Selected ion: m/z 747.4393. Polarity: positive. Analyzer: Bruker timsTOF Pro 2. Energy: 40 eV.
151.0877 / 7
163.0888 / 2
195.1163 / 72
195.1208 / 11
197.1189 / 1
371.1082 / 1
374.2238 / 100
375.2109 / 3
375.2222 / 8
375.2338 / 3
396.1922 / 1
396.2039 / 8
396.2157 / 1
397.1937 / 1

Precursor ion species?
[2M+H]+
Monoisotopic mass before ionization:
373.2154
So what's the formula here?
C24H27N3O
Which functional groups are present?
amide; secondary amine; benzene ring; pyridine
Give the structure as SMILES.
c1(-c2cc(C)cc(C)c2)ccc(CNCCC(=O)NCc2ccccn2)cc1
